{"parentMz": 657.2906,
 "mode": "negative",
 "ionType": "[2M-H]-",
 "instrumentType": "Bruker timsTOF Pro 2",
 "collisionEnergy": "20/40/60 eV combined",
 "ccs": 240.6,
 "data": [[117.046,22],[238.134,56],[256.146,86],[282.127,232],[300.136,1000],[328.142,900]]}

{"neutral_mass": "329.1488", "formula": "C16H19N5O3", "fragments": "328.142 C16H18N5O3-", "rdbe": "10", "name": "3-{1-[3-(1H-1,2,3,4-tetrazol-1-yl)benzoyl]piperidin-2-yl}propanoic acid", "smiles": "c1nnnn1-c1cccc(C(=O)N2CCCCC2CCC(=O)O)c1"}
